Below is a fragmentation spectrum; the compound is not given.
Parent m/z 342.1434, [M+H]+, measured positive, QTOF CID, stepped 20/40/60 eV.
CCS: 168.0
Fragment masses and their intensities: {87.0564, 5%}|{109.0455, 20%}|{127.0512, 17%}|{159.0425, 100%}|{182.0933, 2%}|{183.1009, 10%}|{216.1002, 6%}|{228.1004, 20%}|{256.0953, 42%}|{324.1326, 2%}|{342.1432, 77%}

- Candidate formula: C16H18F3N3O2
- Propose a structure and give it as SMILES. O=C(CN(Cc1ccccc1C(F)(F)F)C1CC1)N1CCNC1=O
